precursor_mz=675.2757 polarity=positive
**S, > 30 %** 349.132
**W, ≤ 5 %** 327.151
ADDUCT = [2M+Na]+
NEUTRAL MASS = 326.1431
FORMULA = C19H19FN2O2
FRAGMENTS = 349.132 C19H19FN2NaO2+
INSTRUMENT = Bruker timsTOF Pro 2
COLLISION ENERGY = 20 eV
CCS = 246.5
